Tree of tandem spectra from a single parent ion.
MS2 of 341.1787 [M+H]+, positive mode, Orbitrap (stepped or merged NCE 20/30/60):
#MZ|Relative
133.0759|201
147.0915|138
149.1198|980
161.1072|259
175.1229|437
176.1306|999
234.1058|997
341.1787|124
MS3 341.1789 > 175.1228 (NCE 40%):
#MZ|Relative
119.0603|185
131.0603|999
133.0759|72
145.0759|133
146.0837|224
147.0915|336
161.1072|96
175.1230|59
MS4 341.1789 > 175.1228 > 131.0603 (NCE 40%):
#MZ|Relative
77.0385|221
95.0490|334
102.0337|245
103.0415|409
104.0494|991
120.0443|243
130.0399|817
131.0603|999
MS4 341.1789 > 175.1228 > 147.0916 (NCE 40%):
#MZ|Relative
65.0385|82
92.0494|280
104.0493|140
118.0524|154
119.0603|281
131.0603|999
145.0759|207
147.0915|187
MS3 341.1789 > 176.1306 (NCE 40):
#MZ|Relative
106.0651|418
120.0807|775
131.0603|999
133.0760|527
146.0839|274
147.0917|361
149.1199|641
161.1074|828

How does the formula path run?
C19H25N4S+ -(C8H10N2S)-> C11H15N2+ -(C3H8)-> C8H7N2+
C19H25N4S+ -(C8H10N2S)-> C11H15N2+ -(C2H4)-> C9H11N2+
C19H25N4S+ -(C8H9N2S)-> C11H16N2+
Anyone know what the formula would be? C19H24N4S. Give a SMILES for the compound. CCN(CC)c1ccc(C=NNC(=S)NCc2ccccc2)cc1.
